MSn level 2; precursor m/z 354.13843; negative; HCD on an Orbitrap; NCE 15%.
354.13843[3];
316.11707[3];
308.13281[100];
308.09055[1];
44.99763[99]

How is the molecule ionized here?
[M+HCOO]-
Top-ranked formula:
C16H23NO3S
Detected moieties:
amide, alcohol, thiophene
Proposed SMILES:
O=C(NCC1(O)CCOCC1)C1(c2cccs2)CCCC1
